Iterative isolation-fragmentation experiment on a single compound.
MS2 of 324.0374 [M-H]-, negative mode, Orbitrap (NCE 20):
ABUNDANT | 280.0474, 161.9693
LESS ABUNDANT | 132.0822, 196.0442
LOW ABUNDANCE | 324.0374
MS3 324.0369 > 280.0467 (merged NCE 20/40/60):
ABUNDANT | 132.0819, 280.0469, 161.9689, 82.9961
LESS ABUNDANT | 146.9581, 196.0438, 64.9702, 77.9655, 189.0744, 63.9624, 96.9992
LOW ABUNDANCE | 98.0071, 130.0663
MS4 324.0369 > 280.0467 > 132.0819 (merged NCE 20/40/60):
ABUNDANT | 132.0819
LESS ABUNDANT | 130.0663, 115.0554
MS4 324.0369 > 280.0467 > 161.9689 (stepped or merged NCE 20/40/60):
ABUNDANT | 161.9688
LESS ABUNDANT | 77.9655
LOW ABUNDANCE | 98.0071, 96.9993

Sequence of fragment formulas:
C14H14NO4S2- -(CO2)-> C13H14NO2S2- -(C4H4O2S2)-> C9H10N-
C14H14NO4S2- -(CO2)-> C13H14NO2S2- -(C9H10)-> C4H4NO2S2-
FORMULA: C14H15NO4S2
SMILES: O=C(O)Cc1ccc(CCNS(=O)(=O)c2ccsc2)cc1
